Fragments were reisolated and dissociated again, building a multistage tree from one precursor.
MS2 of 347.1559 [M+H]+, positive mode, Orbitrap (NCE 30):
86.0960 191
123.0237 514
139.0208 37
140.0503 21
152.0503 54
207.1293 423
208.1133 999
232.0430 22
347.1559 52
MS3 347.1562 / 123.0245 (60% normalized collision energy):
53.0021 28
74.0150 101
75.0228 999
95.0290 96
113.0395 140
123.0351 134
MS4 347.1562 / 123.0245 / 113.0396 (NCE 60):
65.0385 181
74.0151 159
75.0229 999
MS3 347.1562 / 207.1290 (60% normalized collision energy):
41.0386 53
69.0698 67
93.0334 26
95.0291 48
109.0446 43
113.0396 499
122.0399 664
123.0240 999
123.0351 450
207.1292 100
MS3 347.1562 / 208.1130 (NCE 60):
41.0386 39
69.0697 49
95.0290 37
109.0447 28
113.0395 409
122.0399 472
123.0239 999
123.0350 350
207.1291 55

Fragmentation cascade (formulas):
C19H21F2N2O2+, minus C12H17FN2O gives C7H4FO+
C19H21F2N2O2+, minus C7H5FO2 gives C12H16FN2+
C19H21F2N2O2+, minus C7H6FNO gives C12H15FNO+
Question: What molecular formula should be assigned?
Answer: C19H20F2N2O2
Question: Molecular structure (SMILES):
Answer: c1c(F)cccc1C(=O)NCC(C)(C)CNC(=O)c1cccc(F)c1
